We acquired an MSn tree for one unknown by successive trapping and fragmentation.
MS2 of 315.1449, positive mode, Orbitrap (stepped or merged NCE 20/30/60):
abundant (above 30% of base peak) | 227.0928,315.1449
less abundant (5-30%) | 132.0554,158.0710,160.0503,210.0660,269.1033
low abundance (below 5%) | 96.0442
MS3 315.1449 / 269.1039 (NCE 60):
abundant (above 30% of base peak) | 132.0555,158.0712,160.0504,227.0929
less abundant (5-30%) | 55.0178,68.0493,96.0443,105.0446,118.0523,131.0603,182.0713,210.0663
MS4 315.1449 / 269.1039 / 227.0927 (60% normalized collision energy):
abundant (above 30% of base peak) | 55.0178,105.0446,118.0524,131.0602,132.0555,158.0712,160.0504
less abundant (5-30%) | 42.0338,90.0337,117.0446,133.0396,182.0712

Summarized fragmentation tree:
C16H19N4O3+, minus C2H6O gives C14H13N4O2+, minus C2H2O gives C12H11N4O+
Which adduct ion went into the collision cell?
[M+H]+
Formula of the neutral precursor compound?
C16H18N4O3
Translate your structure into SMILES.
CCOC(=O)CCc1c(C)[nH]n(-c2nc3ccccc3[nH]2)c1=O
